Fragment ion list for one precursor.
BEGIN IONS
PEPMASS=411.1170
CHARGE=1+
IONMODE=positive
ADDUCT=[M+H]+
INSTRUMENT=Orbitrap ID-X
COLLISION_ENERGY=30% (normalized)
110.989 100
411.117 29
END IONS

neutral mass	410.1100
formula	C22H19FN2O3S
groups	amide; benzene ring; thiophene; aryl fluoride
smiles	O=C(COc1ccccc1F)Nc1ccc2c(c1)CN(C(=O)c1cccs1)CC2
